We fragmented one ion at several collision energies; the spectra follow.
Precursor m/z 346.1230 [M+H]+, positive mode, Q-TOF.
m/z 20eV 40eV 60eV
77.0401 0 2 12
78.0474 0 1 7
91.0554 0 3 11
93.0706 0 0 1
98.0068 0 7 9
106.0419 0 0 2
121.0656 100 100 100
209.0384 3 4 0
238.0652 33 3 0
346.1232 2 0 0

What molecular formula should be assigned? C17H19N3O3S. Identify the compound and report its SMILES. COc1ccc(CN2CC(C(=O)NCc3nccs3)CC2=O)cc1.
